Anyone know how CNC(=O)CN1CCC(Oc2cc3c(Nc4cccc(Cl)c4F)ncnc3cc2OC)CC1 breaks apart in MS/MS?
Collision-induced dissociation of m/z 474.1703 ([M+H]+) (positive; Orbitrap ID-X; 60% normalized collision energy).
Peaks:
# s (> 30 %)
96.080 [C6H10N+] / 320.060 [C15H12ClFN3O2+]
# m (5–30 %)
44.049 [C2H6N+] / 84.080 [C5H10N+] / 101.071 [C4H9N2O+] / 270.068 / 281.073 / 305.037
